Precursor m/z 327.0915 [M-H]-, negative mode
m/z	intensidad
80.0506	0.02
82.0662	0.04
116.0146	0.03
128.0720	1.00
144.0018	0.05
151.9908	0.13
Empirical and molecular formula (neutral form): C15H18ClFN2O3
double_bond_equivalents: 7
Give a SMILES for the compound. c1cc(NC(=O)CCN2CCCC2(C)C(=O)O)c(F)cc1Cl
Instrument: Bruker timsTOF Pro 2
Which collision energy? 60 eV
CCS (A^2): 174.2
